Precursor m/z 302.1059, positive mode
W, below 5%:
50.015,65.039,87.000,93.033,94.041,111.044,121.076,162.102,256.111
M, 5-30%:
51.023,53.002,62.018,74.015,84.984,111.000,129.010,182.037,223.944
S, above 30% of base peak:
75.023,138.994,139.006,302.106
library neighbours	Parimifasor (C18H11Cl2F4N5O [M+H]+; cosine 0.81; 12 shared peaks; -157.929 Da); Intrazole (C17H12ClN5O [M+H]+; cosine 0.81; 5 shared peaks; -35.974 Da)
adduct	[M+H]+
candidate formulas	C8H18Cl2FN7 (+0.5 ppm), C16H16ClN3O (+1.4 ppm), C10H20FNO6S (-3.0 ppm), C8H20ClN5O3S (+3.6 ppm), C10H17F2NO7 (+4.4 ppm); 17 CHNOPSFCl formulas within 5 ppm
formula	C16H16ClN3O
smiles	C1CN(C(=O)c2ccccc2Cl)CCN1c1ccccn1
instrument	Orbitrap ID-X, MSn scans merged into one pseudo-MS2
collision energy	merged NCE 20/30/40/60
